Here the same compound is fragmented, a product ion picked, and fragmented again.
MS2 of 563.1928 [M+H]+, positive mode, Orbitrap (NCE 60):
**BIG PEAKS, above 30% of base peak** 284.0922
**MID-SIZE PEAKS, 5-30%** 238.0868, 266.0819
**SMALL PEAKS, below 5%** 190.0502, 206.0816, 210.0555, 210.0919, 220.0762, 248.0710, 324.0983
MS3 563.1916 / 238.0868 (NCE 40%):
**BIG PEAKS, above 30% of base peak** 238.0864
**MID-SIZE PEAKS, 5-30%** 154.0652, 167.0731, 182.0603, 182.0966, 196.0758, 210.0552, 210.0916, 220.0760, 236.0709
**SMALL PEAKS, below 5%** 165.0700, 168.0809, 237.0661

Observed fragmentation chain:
C32H27N4O6+, minus C17H15N3O4 gives C15H12NO2+
1. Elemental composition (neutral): C32H26N4O6
2. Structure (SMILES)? COc1cc2nccc(Oc3ccc(NC(=O)c4cc5c(n(-c6ccccc6)c4=O)CCCC5=O)nc3)c2cc1OC
